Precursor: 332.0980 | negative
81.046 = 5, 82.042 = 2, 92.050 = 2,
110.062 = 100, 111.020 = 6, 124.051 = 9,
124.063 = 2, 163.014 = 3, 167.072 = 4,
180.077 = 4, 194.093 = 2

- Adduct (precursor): [M-H]-
- Candidate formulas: C12H14F3N5O3 (+1.2 ppm), C9H23N3O6S2 (+7.4 ppm), C14H21ClFN3OS (-7.5 ppm); 65 CHNOPSFCl formulas within 10 ppm
- Anyone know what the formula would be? C12H14F3N5O3
- Count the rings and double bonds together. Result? 7
- Connectivity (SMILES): CC(C)c1cc(NC(=O)NC(C)c2nc(C(F)(F)F)no2)no1
- Which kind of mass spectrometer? Bruker timsTOF Pro 2
- CE: 60 eV
- Collision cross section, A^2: 177.2
